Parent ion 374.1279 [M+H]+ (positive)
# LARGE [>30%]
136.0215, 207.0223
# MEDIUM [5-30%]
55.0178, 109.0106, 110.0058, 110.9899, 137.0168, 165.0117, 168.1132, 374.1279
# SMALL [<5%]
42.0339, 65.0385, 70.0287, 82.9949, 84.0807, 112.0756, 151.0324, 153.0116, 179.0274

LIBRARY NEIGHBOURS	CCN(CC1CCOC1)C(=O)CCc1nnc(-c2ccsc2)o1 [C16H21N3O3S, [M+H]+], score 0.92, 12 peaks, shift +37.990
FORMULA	C17H19N5O3S
FRAGMENTS	207.0223 C9H7N2O2S+; 168.1132 C8H14N3O+; 165.0117 C7H5N2OS+; 137.0168 C6H5N2S+; 55.0178 C3H3O+
SMILES	n1nc(-c2ccsc2)oc1CCC(=O)N1CCC(c2nc(C)no2)CC1
INSTRUMENT	Orbitrap ID-X, MSn scans merged into one pseudo-MS2
COLLISION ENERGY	merged NCE 20/30/40/60
